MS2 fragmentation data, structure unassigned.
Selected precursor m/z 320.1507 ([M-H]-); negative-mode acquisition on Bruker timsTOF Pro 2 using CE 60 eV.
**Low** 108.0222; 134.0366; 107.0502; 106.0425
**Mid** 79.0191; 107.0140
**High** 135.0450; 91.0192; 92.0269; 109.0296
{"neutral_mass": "321.1576", "formula": "C17H23NO5", "smiles": "O=C(O)C(CNCc1cccc2c1OCCO2)C1CCOCC1"}
